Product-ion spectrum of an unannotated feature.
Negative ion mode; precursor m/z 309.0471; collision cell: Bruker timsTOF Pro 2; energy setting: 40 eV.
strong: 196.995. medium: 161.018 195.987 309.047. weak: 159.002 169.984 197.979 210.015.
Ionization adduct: [M-H]-
Enter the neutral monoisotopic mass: 310.0543
Precursor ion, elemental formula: C14H14ClN2O2S-
Q: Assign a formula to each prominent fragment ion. 196.995 C8H6ClN2S-; 161.018 C8H5N2S-
The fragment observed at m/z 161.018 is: C8H5N2S-
What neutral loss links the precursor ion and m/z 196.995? C6H8O2
Molecular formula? C14H15ClN2O2S
Rings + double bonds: 8
Can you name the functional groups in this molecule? amide; benzene ring; thiazole; aryl chloride
Identify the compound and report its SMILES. Cc1ccc(Cl)c2sc(NC(=O)C3OCCC3C)nc12
Compound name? rac-(2R,3S)-N-(7-chloro-4-methyl-1,3-benzothiazol-2-yl)-3-methyloxolane-2-carboxamide
